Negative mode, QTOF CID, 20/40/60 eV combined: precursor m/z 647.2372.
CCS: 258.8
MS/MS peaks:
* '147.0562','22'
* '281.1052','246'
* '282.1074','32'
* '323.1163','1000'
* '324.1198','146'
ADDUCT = [2M-H]-
NEUTRAL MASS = 324.1222
FORMULA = C17H16N4O3
SMILES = CC(=O)Nc1cccc(NC(=O)c2ccc3c(c2)[nH]c(=O)n3C)c1
